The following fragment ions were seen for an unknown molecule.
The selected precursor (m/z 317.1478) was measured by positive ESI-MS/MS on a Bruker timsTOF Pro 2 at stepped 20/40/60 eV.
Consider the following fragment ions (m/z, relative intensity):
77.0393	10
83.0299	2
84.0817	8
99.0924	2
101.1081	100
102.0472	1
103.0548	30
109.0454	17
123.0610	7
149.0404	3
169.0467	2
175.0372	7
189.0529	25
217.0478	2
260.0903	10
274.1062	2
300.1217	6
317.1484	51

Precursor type [M+H]+; M(neutral) = 317.1478 - 1.0073 = 316.1405 Da.
At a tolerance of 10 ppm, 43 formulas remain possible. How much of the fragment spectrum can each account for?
C15H19F3N2O2 +2.1 ppm, 100%
C13H16N8O2 +2.9 ppm, 92%
C13H24N4OS2 +4.3 ppm, 91%
C18H18F2N2O +5.7 ppm, 100%
C14H21FN2O5 -9.3 ppm, 89%
Explained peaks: C15H19F3N2O2 ties C18H18F2N2O. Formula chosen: C15H19F3N2O2 (+2.1 ppm, RDBE 6).
MS2 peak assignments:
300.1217 C15H17F3NO2+, loss of ammonia (H3N)
260.0903 C12H13F3NO2+, loss of C3H7N
189.0529 C9H8F3O+, loss of C6H12N2O
175.0372 C8H6F3O+, loss of C7H14N2O
101.1081 C5H13N2+, loss of C10H7F3O2
84.0817 C5H10N+, loss of C10H10F3NO2
Parts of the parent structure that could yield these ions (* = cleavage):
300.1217 *CCN(C(=O)CCc1ccccc1OC(F)(F)F)C(C)C*
189.0529 *CCc1ccccc1OC(F)(F)F
175.0372 *Cc1ccccc1OC(F)(F)F
101.1081 *N1CCNCC1C
Taken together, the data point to CC1CNCCN1C(=O)CCc1ccccc1OC(F)(F)F (C15H19F3N2O2).
